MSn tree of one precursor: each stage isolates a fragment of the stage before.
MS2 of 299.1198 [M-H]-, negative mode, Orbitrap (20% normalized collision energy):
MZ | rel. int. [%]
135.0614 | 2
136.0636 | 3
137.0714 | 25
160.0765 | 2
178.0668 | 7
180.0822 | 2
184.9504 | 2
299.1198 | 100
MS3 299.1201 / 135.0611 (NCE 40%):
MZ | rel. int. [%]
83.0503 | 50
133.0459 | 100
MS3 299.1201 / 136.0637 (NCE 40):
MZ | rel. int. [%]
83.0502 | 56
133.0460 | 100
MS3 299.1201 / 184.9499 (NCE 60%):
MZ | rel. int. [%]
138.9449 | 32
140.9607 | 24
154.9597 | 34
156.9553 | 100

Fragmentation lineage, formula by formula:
C17H16FN2O2-, minus C8H8N2O2 gives C9H8F-
C17H16FN2O2-, minus C10H8FO gives C7H8N2O-
FORMULA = C17H17FN2O2
SMILES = C1CCCc2c(NC(=O)C3CC3c3ccc(F)cc3)noc21
